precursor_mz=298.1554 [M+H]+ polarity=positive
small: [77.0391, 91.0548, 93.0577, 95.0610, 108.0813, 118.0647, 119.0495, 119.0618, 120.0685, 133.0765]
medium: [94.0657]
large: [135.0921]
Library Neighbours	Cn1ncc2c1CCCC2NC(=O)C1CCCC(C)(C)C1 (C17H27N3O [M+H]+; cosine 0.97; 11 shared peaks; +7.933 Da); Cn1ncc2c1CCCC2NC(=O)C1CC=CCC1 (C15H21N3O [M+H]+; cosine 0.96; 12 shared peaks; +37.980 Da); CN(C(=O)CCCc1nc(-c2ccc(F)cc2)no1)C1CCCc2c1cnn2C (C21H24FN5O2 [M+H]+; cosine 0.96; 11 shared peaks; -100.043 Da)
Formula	C17H19N3O2
Groups	amide, benzene ring, pyrazole
Smiles	c12c(cnn1C)C(NC(=O)C1Cc3ccccc3O1)CCC2
Instrument	Bruker timsTOF Pro 2
Collision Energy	40 eV
Ccs	174.3
